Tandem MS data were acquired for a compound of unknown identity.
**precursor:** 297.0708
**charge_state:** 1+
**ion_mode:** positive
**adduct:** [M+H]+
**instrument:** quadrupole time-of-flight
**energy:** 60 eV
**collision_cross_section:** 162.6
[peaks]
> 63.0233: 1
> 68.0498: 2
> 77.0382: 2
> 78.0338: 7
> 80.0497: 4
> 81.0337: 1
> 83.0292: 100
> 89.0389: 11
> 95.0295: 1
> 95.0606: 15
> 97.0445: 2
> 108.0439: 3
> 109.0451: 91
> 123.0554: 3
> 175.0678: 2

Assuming [M+H]+, what neutral mass results? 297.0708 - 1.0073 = 296.0635 Da.
Taking C13H13FN2O3S from the 60 candidates at 10 ppm (+1.5 ppm error, RDBE 8).
Major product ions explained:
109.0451 C7H6F+, loss of C6H8N2O3S; fluorobenzyl
108.0439 C6H6NO+, loss of C7H8FNO2S
95.0606 C5H7N2+, loss of C8H7FO3S
89.0389 C7H5+, loss of C6H9FN2O3S
80.0497 C5H6N+, loss of C8H8FNO3S
78.0338 C5H4N+, loss of C8H10FNO3S
Fragmentation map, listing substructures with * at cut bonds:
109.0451 *c1ccc(C)c(F)c1
108.0439 *c1nocc1C1CC1
89.0389 *c1ccc(C)c(*)c1
The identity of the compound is Cc1ccc(S(=O)(=O)Nc2nocc2C2CC2)cc1F, formula C13H13FN2O3S.
